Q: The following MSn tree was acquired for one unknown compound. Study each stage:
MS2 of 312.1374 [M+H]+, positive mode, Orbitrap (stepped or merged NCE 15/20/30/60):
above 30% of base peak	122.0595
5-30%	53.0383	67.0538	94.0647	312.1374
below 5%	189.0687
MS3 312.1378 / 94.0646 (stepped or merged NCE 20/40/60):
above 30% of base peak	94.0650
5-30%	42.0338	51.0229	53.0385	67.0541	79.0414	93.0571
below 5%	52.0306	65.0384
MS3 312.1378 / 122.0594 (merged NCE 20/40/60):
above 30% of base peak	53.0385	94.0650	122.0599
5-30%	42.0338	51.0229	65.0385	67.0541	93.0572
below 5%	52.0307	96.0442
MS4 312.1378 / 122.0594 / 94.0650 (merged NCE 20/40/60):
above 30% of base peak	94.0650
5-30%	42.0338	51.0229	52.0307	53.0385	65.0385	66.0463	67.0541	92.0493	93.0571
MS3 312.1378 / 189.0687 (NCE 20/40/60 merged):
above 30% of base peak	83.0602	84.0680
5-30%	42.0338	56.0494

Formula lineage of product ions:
C14H22N3O3S+, minus C8H14N2O3S gives C6H8N+
C14H22N3O3S+, minus C7H14N2O2S gives C7H8NO+, minus CO gives C6H8N+
C14H22N3O3S+, minus C7H9NO gives C7H13N2O2S+
{"formula": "C14H21N3O3S", "smiles": "COc1ccc(CN2CCN(S(=O)(=O)C3CC3)CC2)cn1", "name": "1-(CYCLOPROPANESULFONYL)-4-[(6-METHOXYPYRIDIN-3-YL)METHYL]PIPERAZINE"}
